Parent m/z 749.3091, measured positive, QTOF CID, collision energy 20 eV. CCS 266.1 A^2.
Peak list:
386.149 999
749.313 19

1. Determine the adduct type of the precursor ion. [2M+Na]+
2. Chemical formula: C18H22FN3O4
